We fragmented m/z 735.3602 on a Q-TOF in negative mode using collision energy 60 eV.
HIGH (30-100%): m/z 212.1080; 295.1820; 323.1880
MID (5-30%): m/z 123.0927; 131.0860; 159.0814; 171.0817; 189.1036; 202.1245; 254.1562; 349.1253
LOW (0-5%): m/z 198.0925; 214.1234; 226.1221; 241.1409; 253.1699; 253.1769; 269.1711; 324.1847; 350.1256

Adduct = [2M-H]-
Formula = C20H24N4O3
Groups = carboxylic acid, amide, benzene ring, piperidine
Smiles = C1(C(=O)N2CCCC(n3cc(C(=O)O)nn3)C2)CC1c1ccc(C)c(C)c1
